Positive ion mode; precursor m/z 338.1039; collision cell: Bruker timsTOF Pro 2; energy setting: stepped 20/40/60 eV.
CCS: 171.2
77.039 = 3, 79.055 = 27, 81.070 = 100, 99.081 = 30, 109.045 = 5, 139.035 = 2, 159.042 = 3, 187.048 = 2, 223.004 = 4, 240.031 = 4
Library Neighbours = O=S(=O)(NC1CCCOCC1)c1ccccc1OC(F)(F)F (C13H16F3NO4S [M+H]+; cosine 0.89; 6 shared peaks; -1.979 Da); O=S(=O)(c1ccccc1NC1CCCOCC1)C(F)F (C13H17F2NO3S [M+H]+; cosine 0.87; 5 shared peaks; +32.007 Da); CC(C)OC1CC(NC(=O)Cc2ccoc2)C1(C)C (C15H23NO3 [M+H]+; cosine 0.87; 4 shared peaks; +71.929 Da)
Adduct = [M+H]+
Neutral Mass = 337.0959
Formula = C14H18F3NO3S
Groups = sulfonamide, benzene ring, trifluoromethyl
Smiles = O=S(=O)(NC1CCCOCC1)c1ccc(CC(F)(F)F)cc1
